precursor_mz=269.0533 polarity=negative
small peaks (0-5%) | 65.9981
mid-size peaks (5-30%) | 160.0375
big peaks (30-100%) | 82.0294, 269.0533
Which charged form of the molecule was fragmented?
[M-H]-
Neutral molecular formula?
C12H9F3N2O2
Best-matching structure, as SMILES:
Cc1oncc1C(=O)Nc1ccc(C(F)(F)F)cc1
State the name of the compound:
leflunomide
Instrument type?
Orbitrap ID-X
CE:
NCE 20
